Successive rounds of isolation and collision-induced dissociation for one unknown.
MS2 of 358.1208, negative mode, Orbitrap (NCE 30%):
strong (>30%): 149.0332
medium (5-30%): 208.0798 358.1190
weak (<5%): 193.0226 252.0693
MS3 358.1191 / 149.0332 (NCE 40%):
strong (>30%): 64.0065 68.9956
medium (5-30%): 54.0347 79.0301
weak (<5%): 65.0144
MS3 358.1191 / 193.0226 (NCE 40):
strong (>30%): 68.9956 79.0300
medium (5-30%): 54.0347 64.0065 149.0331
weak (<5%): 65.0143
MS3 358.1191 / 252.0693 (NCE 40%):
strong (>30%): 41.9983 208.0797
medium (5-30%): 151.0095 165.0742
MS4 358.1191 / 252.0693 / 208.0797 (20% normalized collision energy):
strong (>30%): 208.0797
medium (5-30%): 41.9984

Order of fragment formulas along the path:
C16H19F3N3OS-, minus C11H15NOS gives C5H4F3N2-
PRECURSOR_TYPE: [M-H]-
Neutral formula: C16H20F3N3OS
Can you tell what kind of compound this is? Pyrazoles
SMILES: CC(C)CC(C)c1sccc1NC(=O)c1cn(C)nc1C(F)(F)F
Which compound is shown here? Penthiopyrad
